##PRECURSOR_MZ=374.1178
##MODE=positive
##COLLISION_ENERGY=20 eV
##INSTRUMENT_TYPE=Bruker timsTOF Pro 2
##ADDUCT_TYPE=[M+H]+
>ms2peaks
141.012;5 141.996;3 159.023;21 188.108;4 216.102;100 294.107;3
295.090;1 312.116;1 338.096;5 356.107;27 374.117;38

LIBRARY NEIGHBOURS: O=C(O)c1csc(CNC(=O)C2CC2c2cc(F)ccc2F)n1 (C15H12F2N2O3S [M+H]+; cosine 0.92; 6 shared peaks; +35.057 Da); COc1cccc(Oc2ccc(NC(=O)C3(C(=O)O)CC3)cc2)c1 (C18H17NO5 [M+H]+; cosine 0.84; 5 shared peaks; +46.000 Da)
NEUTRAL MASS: 373.1096
FORMULA: C18H19N3O4S
SMILES: Cc1ccc(N2CCC(C(=O)NCc3nc(C(=O)O)cs3)C2=O)cc1C
NAME: 2-({[1-(3,4-dimethylphenyl)-2-oxopyrrolidin-3-yl]formamido}methyl)-1,3-thiazole-4-carboxylic acid
